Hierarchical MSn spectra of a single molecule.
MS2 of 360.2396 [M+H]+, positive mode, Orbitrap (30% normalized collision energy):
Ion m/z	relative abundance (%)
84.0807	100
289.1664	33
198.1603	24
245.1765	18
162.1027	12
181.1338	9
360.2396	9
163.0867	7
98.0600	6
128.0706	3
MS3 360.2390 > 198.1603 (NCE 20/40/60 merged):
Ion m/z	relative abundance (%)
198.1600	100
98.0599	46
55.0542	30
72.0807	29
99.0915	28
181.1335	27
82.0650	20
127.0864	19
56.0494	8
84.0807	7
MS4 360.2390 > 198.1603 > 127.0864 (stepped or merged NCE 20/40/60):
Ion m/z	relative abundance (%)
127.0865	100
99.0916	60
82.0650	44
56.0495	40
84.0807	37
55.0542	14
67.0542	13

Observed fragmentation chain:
C19H30N5O2+ -(C9H10N2O)-> C10H20N3O+ -(C4H9N)-> C6H11N2O+
1. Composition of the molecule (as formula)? C19H29N5O2
2. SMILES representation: O=C(Cc1n[nH]c2c1CCCC2)NC1CCCN(C(=O)N2CCCC2)C1
